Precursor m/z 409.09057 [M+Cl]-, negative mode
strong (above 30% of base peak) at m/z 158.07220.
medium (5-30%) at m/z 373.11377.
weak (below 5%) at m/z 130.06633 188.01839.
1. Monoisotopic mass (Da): 374.1213
2. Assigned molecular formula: C18H19FN4O2S
3. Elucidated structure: c1(-c2cccnc2)cc(C)n(CCNS(=O)(=O)c2ccc(F)cc2C)n1
4. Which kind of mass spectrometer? Orbitrap ID-X, MSn scans merged into one pseudo-MS2
5. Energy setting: NCE 15/20/40/60 merged
